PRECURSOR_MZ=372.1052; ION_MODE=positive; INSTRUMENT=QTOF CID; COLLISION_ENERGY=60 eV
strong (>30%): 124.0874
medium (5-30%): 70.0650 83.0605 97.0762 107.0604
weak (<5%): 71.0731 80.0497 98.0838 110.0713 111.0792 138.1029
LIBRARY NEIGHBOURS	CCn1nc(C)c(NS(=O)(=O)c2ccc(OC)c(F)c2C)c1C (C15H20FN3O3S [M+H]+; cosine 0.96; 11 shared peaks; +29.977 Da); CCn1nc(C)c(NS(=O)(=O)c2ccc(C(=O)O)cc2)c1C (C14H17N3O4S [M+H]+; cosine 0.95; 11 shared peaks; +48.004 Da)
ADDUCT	[M+H]+
FORMULA	C15H21N3O4S2
SMILES	CCn1nc(C)c(NS(=O)(=O)c2cc(S(C)(=O)=O)ccc2C)c1C
NAME	N-(1-ethyl-3,5-dimethyl-1H-pyrazol-4-yl)-5-methanesulfonyl-2-methylbenzene-1-sulfonamide
